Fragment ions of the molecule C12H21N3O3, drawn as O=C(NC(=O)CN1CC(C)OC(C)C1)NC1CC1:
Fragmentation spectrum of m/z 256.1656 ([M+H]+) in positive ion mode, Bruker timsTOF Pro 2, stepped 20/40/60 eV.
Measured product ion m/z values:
70.065: 0.11 "C4H8N+"; 84.081: 0.03 "C5H10N+"
86.060: 0.02 "C4H8NO+"; 110.097: 0.07 "C7H12N+"
128.107: 0.75 "C7H14NO+"; 141.066: 0.05 "C6H9N2O2+"
173.129: 0.17 "C8H17N2O2+"; 199.108: 1.00 "C9H15N2O3+"
256.167: 0.03 "C12H22N3O3+"
CCS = 160.6
